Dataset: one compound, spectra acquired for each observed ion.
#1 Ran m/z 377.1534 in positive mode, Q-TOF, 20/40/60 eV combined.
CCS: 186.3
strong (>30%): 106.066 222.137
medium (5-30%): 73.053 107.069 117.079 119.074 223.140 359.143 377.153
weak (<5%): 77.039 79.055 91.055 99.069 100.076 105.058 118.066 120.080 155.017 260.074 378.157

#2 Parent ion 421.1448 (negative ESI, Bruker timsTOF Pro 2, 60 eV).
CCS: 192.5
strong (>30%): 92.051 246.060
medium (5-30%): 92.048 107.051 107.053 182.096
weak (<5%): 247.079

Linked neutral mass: 376.1461 from 377.1534 as [M+H]+; 376.1466 from 421.1448 as [M+HCOO]-
Composition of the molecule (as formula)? C19H24N2O4S
Assigned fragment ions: from the [M+HCOO]- precursor, 246.060 C13H12NO2S-, 92.051 C6H6N-
Propose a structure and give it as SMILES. Cc1ccc(S(=O)(=O)N(CCC(=O)NCCCO)c2ccccc2)cc1
Any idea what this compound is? N-(3-hydroxypropyl)-3-(N-phenyl-4-methylbenzenesulfonamido)propanamide
